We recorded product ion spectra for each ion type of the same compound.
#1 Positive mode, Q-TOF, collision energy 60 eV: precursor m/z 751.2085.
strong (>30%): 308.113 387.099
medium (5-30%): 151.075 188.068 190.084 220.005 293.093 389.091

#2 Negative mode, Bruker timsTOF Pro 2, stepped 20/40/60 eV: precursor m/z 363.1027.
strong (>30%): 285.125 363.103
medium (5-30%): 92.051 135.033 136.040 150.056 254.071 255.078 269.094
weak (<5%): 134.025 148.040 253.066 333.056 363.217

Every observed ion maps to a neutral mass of 364.1096 from 751.2085 as [2M+Na]+; 364.1100 from 363.1027 as [M-H]-.
Question: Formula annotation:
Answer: C17H20N2O5S
Question: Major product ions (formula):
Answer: from the [M-H]- precursor, 285.125 C16H17N2O3-; 269.094 C15H13N2O3-; 150.056 C8H8NO2-; 92.051 C6H6N-
Question: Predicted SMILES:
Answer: COc1ccc(CNC(=O)c2ccccc2NS(C)(=O)=O)cc1OC
